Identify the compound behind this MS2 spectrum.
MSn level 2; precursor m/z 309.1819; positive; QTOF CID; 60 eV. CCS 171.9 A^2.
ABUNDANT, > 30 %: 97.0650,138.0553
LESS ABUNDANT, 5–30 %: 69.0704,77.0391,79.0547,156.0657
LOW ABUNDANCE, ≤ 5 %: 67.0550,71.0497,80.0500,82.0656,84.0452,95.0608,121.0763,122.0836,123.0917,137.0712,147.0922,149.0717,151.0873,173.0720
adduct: [M+H]+
neutral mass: 308.1736
precursor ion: C16H25N2O4+
fragments: 138.0553 C7H8NO2+; 97.0650 C6H9O+; 79.0547 C6H7+; 77.0391 C6H5+; 69.0704 C5H9+
formula: C16H24N2O4
rdbe: 6
groups: amide; morpholine
smiles: CCCc1cc(C(=O)N2CC(C)OC3(CCCOC3)C2)no1
